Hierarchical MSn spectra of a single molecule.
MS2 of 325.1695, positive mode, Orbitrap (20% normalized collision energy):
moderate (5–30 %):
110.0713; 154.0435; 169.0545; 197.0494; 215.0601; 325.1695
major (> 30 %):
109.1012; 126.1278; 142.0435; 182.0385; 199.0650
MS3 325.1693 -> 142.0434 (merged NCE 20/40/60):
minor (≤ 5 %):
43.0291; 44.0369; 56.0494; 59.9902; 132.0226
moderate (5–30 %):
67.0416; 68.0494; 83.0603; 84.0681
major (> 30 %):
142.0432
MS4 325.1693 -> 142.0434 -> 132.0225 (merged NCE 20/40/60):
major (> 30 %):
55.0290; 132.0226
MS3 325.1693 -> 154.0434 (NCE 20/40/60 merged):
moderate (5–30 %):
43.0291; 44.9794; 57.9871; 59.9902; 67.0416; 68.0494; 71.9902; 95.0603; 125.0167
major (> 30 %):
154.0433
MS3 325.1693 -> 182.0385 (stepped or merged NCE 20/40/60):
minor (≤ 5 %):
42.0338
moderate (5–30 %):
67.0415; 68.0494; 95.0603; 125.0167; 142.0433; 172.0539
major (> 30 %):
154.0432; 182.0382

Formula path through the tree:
C15H25N4O2S+ -(C10H17NO2)-> C5H8N3S+
C15H25N4O2S+ -(C9H17NO2)-> C6H8N3S+
C15H25N4O2S+ -(C8H17NO)-> C7H8N3OS+
Q: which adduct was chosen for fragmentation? [M+H]+. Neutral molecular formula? C15H24N4O2S. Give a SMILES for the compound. CC1CCCC(NC(=O)C[S+]([O-])c2n[nH]c(C3CC3)n2)C1C. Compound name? 2-[(5-cyclopropyl-1H-1,2,4-triazol-3-yl)sulfinyl]-N-(2,3-dimethylcyclohexyl)acetamide.
